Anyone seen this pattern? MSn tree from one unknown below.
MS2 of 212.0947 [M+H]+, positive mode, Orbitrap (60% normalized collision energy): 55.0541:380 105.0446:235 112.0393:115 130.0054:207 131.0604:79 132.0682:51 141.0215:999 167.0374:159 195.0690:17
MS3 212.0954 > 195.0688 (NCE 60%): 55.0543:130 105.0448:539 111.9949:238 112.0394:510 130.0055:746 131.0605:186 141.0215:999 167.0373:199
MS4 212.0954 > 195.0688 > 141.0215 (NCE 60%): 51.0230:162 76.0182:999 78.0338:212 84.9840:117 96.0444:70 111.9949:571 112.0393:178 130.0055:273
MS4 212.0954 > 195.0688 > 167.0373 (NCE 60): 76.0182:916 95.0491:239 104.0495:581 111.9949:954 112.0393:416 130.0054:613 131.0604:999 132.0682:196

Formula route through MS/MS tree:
C10H15ClN3+ -(H3N)-> C10H12ClN2+ -(C4H6)-> C6H6ClN2+
C10H15ClN3+ -(H3N)-> C10H12ClN2+ -(C2H4)-> C8H8ClN2+
FORMULA	C10H14ClN3
CLASS	Organonitrogen compounds / Amines
SMILES	NC1CCN(c2cccc(Cl)n2)CC1
